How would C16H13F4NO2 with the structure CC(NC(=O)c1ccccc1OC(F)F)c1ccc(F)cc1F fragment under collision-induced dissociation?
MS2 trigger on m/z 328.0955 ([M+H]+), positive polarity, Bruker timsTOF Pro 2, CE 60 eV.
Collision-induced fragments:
#mz  Relative intensity  ion
65.0390  0.04  C5H5+
74.0155  0.03  C6H2+
75.0232  0.15  C6H3+
93.0342  0.15
95.0298  0.08
101.0394  1.00
115.0362  0.04
121.0294  0.41  C7H5O2+
121.0455  0.43
141.0519  0.23
